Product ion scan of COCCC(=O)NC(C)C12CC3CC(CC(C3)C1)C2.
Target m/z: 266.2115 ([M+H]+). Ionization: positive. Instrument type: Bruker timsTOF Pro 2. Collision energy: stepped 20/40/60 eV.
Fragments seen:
77.038[12]
79.054[21]
81.070[34]
91.054[12]
93.070[23]
95.086[13]
104.071[38]
107.086[26]
121.102[17]
135.117[13]
163.149[83]
266.212[100]
Ion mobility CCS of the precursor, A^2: 167.4
